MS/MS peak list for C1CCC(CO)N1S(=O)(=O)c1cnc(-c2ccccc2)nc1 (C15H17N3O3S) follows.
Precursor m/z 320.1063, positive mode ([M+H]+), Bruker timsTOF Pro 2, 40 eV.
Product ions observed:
ABUNDANT (30-100%): 100.0762, 104.0500, 157.0768. LESS ABUNDANT (5-30%): 82.0659, 103.0550, 117.9964, 128.0504, 136.0073, 144.0452, 145.0769, 155.0618, 156.0689, 173.0719, 221.0387, 239.0494. LOW ABUNDANCE (0-5%): 77.0392, 116.0504, 130.0659, 144.0686, 236.0490.
